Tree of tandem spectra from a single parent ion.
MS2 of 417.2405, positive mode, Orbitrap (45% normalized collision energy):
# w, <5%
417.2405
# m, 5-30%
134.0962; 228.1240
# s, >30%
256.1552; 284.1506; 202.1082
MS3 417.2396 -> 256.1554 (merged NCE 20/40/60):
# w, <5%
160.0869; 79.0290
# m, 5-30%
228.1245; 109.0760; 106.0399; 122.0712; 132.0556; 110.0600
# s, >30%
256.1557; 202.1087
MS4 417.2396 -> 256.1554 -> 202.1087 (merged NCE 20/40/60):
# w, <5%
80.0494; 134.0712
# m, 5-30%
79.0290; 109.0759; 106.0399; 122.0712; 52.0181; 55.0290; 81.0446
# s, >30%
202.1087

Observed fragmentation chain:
C24H29N6O+ -(C10H11NO)-> C14H18N5+ -(C4H6)-> C10H12N5+
{"adduct": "[M+H]+", "formula": "C24H28N6O", "smiles": "Cc1cc(C)n(-c2ccnc(N3CCC(C(=O)N4CCc5ccccc5C4)CC3)n2)n1", "name": "2-{1-[4-(3,5-DIMETHYL-1H-PYRAZOL-1-YL)PYRIMIDIN-2-YL]PIPERIDINE-4-CARBONYL}-1,2,3,4-TETRAHYDROISOQUINOLINE"}
